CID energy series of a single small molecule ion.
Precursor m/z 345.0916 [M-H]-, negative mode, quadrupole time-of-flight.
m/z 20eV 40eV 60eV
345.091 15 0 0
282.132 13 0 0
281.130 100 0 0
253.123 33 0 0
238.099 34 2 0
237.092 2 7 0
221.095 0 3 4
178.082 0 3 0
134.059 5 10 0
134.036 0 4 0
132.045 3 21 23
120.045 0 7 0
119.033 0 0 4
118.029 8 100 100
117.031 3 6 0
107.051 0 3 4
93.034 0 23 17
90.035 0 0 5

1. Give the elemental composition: C17H18N2O4S
2. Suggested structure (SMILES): COc1ccc(CNS(=O)(=O)Cc2noc3ccccc23)cc1C
